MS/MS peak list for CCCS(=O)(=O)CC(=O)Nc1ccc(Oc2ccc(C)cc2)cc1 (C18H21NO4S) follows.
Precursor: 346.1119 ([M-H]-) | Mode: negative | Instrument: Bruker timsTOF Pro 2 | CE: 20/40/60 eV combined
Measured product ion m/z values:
63.9625 : 0.081 [O2S-]; 77.9780 : 0.034 [CH2O2S-]
78.9859 : 0.906 [CH3O2S-]; 103.9569 : 0.021 [C2O3S-]
107.0377 : 0.023 [C6H5NO-]; 121.0327 : 1.000 [C4H9O2S-]
147.0119 : 0.108 [C5H7O3S-]; 346.1110 : 0.200 [C18H20NO4S-]
CCS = 201.4
